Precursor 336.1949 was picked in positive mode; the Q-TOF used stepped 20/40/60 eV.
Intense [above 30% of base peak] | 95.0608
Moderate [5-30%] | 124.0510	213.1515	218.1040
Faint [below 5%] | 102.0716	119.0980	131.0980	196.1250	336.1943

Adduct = [M+H]+
Formula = C15H22FN7O
Smiles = Cn1cc(CN2CC(F)CC2CNC(=O)Nc2ccnn2C)cn1
